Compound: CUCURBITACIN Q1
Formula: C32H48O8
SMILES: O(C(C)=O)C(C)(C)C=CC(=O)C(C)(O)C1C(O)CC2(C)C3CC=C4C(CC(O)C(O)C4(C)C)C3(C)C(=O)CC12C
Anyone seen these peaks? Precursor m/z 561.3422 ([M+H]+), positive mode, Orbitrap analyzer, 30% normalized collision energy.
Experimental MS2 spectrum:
strong (>30%): 95.0486 [C6H7O+] 97.0643 [C6H9O+] 111.0798 [C7H11O+] 137.0955 [C9H13O+] 139.0749 [C8H11O2+] 151.1113 [C10H15O+] 161.0957 [C11H13O+] 327.2321 [C22H31O2+] 447.2887 [C30H39O3+] 465.3000 [C30H41O4+] 483.3099 [C30H43O5+]
medium (5-30%): 171.1162 [C13H15+] 173.1315 [C13H17+] 175.1112 [C12H15O+] 211.1477 [C16H19+] 285.1847 [C19H25O2+] 309.2211 [C22H29O+]
